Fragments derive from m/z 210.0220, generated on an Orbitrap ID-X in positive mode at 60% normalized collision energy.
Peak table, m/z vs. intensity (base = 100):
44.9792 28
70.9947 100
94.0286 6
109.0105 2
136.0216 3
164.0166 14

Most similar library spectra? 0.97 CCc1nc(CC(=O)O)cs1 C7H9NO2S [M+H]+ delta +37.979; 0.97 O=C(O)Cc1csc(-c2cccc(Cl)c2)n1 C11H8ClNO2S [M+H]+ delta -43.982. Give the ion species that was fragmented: [M+H]+. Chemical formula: C9H7NO3S. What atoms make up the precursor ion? C9H8NO3S+. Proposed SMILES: O=C(O)Cc1csc(-c2ccco2)n1. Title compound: [2-(2-furyl)-1,3-thiazol-4-yl]acetic acid.
